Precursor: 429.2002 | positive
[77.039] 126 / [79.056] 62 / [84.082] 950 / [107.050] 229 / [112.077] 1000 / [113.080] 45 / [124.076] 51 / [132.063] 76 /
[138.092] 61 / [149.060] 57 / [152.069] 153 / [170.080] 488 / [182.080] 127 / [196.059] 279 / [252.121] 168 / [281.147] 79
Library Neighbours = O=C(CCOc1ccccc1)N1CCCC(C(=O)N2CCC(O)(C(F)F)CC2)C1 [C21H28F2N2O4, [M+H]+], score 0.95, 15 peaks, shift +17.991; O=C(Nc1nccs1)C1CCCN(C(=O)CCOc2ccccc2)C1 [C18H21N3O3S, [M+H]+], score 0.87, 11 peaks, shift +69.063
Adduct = [M+H]+
Candidate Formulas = C21H27F3N2O4 (+1.5 ppm), C18H31ClF6O2 (+2.9 ppm), C20H25FN8S (+5.2 ppm), C13H29ClN8O6 (+7.2 ppm); 136 CHNOPSFCl formulas within 10 ppm
Formula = C21H27F3N2O4
Diagnostic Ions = 84.082 = tetrahydropyridinium (piperidine type)
Smiles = O=C(CCOc1ccccc1)N1CCCC(C(=O)N2CCC(O)(C(F)(F)F)CC2)C1
Instrument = Bruker timsTOF Pro 2
Collision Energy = 60 eV
Ccs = 189.5
